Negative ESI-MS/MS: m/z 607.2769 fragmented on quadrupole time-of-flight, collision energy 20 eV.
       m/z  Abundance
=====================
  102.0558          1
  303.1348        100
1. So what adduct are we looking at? [2M-H]-
2. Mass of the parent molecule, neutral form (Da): 304.1423
3. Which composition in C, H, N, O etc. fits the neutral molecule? C16H20N2O4
4. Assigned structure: CC(C)(NC(=O)Cc1ccc(N2CCCC2=O)cc1)C(=O)O
5. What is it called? 2-methyl-2-{2-[4-(2-oxopyrrolidin-1-yl)phenyl]acetamido}propanoic acid
